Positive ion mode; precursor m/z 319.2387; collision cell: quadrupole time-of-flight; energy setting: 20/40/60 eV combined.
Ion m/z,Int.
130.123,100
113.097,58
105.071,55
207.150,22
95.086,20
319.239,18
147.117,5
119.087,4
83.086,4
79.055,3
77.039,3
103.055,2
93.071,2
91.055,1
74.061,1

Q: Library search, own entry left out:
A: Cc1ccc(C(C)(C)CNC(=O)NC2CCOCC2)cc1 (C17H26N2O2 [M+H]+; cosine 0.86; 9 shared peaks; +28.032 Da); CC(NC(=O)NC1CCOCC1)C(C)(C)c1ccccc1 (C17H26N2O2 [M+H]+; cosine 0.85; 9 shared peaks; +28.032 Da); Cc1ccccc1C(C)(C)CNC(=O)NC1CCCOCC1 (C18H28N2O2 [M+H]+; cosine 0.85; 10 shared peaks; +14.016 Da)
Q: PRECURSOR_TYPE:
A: [M+H]+
Q: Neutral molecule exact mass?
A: 318.2307
Q: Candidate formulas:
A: C16H31FN2O3 (-1.4 ppm), C19H30N2O2 (+2.2 ppm), C14H31ClN6 (+4.9 ppm), C12H27FN8O (+7.0 ppm), C17H29F3N2 (+9.9 ppm); 10 CHNOPSFCl formulas within 10 ppm
Q: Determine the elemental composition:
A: C19H30N2O2
Q: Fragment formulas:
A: 207.150 C12H19N2O+, 147.117 C11H15+, 130.123 C7H16NO+, 119.087 C9H11+, 113.097 C7H13O+, 105.071 C8H9+, 95.086 C7H11+, 83.086 C6H11+
Q: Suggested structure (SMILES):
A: CCC1CC(NC(=O)NCc2ccccc2CC(C)C)CCO1
